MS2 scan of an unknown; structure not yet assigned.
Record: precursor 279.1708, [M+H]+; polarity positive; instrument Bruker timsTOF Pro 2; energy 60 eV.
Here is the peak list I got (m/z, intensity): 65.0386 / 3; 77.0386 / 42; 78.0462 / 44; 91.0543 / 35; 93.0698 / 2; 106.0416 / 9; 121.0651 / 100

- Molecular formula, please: C15H22N2O3
- Proposed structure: COCC1(C(N)=O)CCCN1Cc1ccc(OC)cc1
